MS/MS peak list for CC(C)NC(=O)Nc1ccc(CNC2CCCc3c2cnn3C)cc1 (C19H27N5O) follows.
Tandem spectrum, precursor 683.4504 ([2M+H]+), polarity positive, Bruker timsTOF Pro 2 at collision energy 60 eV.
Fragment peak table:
strong (>30%): 135.0919 [C8H11N2+] 257.1774 [C15H21N4+]
medium (5-30%): 106.0657 [C7H8N+] 137.1077 [C8H13N2+] 283.1576 [C16H19N4O+] 342.2256
weak (<5%): 94.0665 [C6H8N+] 191.1200 [C11H15N2O+] 208.1462 [C11H18N3O+]
